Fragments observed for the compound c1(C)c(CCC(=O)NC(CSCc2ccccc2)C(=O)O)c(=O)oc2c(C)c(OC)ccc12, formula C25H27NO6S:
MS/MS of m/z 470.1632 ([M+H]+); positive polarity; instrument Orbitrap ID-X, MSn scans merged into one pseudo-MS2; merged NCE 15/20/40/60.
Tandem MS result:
105.0699 = 5
115.0542 = 7
128.0620 = 4 <C10H8+>
131.0491 = 13
145.0648 = 6 <C10H9O+>
146.0726 = 6 <C10H10O+>
158.0726 = 8 <C11H10O+>
174.0676 = 14 <C11H10O2+>
189.0910 = 14 <C12H13O2+>
217.0860 = 100 <C13H13O3+>
231.1016 = 10 <C14H15O3+>
259.0963 = 82 <C15H15O4+>
